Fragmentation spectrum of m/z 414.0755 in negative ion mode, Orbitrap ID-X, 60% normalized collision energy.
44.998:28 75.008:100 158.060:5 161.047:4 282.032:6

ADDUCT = [M-H]-
FORMULA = C21H18ClNO6
FRAGMENTS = 282.032 C16H9ClNO2-, 75.008 C2H3O3-, 44.998 CHO2-
RDBE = 13
GROUPS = carboxylic acid, ester, methoxy, benzene ring, indole, aryl chloride
SMILES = COc1ccc2c(c1)c(CC(=O)OCC(=O)O)c(C)n2C(=O)c1ccc(Cl)cc1
NAME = acemetacin
